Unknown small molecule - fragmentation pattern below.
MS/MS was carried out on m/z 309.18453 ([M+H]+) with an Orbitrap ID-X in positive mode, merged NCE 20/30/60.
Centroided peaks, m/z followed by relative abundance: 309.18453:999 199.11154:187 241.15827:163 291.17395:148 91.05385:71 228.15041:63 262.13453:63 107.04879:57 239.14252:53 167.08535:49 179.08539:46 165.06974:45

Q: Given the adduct [M+H]+, what is the neutral mass? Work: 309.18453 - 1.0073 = 308.1773 Da.
Of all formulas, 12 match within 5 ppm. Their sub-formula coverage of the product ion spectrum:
C11H22F2N6O2 +0.1 ppm, 72%
C21H24O2 -1.2 ppm, 100%
C12H26FN4O2P -1.6 ppm, 86%
C14H21FN6O +3.8 ppm, 70%
Scoring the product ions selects C21H24O2 (mass error -1.2 ppm, RDBE 10).
Fragment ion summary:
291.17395 C21H23O+, loss of water (H2O)
262.13453 C19H18O+, loss of C2H7O
241.15827 C17H21O+, loss of C4H4O
239.14252 C17H19O+, loss of C4H6O
228.15041 C16H20O+, loss of C5H5O
199.11154 C14H15O+, loss of C7H10O
167.08535 C13H11+, loss of C8H14O2
107.04879 C7H7O+, loss of C14H18O
91.05385 C7H7+, loss of C14H18O2
Molecule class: Lipids and lipid-like molecules > Steroids and steroid derivatives > Estrane steroids
Pretty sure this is Gestrinone, C21H24O2, SMILES C#CC1(O)CCC2C3CCC4=CC(=O)CCC4=C3C=CC21CC.
